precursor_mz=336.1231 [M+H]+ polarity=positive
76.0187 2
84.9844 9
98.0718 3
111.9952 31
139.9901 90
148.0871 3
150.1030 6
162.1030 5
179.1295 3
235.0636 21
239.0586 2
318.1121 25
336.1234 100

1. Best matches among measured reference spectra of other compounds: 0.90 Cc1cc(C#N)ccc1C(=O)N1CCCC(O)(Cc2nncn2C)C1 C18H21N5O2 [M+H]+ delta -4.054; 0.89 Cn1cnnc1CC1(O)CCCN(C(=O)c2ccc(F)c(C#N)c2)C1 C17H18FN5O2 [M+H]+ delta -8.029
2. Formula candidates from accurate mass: C13H17N7O2S (-1.9 ppm), C15H18ClN5O2 (+2.7 ppm), C13H14F5N5 (-3.3 ppm), C14H26NO2PS2 (+4.7 ppm), C18H14FN5O (-7.2 ppm); 68 CHNOPSFCl formulas within 10 ppm
3. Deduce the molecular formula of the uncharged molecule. C15H18ClN5O2
4. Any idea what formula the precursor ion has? C15H19ClN5O2+
5. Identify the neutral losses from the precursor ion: H2O (water) to 318.1121
6. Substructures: amide, alcohol, pyridine, piperidine, aryl chloride
7. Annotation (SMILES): Cn1cnnc1CC1(O)CCCN(C(=O)c2ccncc2Cl)C1
8. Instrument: Bruker timsTOF Pro 2
9. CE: 20/40/60 eV combined
10. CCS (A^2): 172.7
